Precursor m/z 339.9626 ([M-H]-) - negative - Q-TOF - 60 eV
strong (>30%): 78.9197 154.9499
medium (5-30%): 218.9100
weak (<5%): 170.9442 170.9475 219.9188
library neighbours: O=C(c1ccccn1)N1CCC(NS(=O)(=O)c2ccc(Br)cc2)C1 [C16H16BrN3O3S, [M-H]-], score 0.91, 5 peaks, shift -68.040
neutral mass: 340.9721
formula: C13H12BrNO3S
fragments: 218.9100 C6H4BrO2S-; 154.9499 C6H4Br-; 78.9197 Br-
diagnostic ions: 78.9197 = bromide
rdbe: 8
smiles: COc1ccc(NS(=O)(=O)c2ccc(Br)cc2)cc1
name: 4-bromo-N-(4-methoxyphenyl)benzene-1-sulfonamide
